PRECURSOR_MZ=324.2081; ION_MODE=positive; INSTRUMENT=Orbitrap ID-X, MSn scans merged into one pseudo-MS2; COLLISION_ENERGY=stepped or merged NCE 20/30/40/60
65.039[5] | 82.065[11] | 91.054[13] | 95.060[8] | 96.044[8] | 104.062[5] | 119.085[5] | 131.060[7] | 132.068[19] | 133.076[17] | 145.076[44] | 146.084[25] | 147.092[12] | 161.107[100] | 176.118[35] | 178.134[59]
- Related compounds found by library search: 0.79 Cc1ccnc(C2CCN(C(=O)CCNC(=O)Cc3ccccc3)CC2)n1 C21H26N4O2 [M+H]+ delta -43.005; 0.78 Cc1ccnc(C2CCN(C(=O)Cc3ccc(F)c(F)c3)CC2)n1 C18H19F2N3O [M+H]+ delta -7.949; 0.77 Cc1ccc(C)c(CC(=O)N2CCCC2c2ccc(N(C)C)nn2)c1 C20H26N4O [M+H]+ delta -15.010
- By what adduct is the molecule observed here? [M+H]+
- neutral_monoisotopic_mass: 323.1998
- Which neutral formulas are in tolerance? C17H26FN3O2 (-0.3 ppm), C20H25N3O (+3.3 ppm), C14H27F2N3O3 (-3.8 ppm); 8 CHNOPSFCl formulas within 5 ppm
- Provide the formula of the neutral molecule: C20H25N3O
- Key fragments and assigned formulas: 178.134 C10H16N3+; 176.118 C10H14N3+; 161.107 C10H13N2+; 146.084 C9H10N2+; 145.076 C9H9N2+
- Are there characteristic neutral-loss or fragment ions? 91.054 = benzyl/tropylium
- Annotation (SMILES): CCc1ccc(CC(=O)N2CCC(c3nccc(C)n3)CC2)cc1
